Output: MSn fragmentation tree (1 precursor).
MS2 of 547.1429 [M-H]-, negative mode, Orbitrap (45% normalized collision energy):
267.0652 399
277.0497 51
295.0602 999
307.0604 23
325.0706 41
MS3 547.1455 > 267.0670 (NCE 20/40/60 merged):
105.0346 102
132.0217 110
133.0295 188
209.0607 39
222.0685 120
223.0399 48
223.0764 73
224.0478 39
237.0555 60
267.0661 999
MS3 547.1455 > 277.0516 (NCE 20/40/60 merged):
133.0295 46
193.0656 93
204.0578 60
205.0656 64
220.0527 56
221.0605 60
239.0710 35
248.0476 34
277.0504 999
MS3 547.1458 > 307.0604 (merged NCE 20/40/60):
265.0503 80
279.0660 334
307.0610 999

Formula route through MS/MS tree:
C26H27O13- -(C10H16O9)-> C16H11O4-
C26H27O13- -(C9H18O9)-> C17H9O4-
C26H27O13- -(C8H16O8)-> C18H11O5-
{"formula": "C26H28O13", "class": "Isoflavonoids", "np_class": "Shikimates and Phenylpropanoids > Isoflavonoids > Isoflavones", "smiles": "O=c1c(-c2ccc(O)cc2)coc2c(C3OC(COC4OCC(O)C(O)C4O)C(O)C(O)C3O)c(O)ccc12", "name": "Puerarin 6''-O-xyloside"}
